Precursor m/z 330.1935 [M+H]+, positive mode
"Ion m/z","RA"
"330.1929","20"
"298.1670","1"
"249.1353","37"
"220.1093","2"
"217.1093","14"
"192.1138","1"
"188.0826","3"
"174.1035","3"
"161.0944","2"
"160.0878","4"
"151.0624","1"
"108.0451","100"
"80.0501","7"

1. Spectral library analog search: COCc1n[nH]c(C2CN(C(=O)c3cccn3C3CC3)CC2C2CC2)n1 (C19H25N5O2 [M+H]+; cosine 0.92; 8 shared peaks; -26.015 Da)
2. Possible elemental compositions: C12H26F3N5S (+0.4 ppm), C17H23N5O2 (+3.2 ppm), C14H27ClF3N3 (+5.1 ppm), C11H28ClN5O4 (+9.8 ppm); 25 CHNOPSFCl formulas within 10 ppm
3. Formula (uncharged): C17H23N5O2
4. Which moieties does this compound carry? amide, methoxy, pyrrolidine
5. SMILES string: n1c(COC)n[nH]c1C1CN(C(=O)c2cccn2C)CC1C1CC1
6. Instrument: Bruker timsTOF Pro 2
7. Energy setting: stepped 20/40/60 eV
